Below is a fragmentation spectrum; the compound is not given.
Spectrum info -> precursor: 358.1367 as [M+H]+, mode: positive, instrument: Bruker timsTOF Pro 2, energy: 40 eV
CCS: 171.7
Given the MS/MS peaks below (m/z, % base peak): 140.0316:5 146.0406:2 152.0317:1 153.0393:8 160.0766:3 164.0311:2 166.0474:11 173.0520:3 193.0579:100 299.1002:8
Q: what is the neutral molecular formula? C19H17F2N3O2
In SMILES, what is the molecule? CNC(=O)Cc1cccc(OCc2ccn(-c3ccc(F)cc3F)n2)c1
